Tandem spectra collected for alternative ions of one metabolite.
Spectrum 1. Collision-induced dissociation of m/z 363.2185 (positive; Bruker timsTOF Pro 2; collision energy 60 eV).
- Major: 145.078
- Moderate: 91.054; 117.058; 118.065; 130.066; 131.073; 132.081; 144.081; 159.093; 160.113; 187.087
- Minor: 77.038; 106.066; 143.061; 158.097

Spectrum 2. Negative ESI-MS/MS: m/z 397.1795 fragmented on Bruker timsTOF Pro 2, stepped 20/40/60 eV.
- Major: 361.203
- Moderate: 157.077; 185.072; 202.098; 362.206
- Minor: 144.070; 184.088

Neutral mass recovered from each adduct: 362.2112 from 363.2185 as [M+H]+; 362.2101 from 397.1795 as [M+Cl]-.
Question: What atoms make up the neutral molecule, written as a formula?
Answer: C22H26N4O
Question: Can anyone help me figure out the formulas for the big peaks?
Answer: from the [M+Cl]- precursor, 361.203 C22H25N4O-; 202.098 C11H12N3O-; 185.072 C11H9N2O-; 184.088 C11H10N3-; 157.077 C10H9N2-
Question: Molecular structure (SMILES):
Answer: Cc1cccc2[nH]c(CCC(=O)NCC3CCN(C)c4ccccc43)nc12
